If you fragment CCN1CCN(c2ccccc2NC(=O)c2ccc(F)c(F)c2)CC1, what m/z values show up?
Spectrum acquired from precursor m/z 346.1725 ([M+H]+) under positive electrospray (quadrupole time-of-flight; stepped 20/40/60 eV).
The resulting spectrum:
113.021 <19> C6H3F2+
119.061 <3>
127.036 <4>
133.077 <3>
141.015 <46> C7H3F2O+
175.111 <2>
201.127 <2>
243.074 <6> C14H9F2N2+
257.090 <10> C15H11F2N2+
271.106 <3> C16H13F2N2+
328.164 <2> C19H20F2N3+
346.174 <100> C19H22F2N3O+
CCS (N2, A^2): 180.9
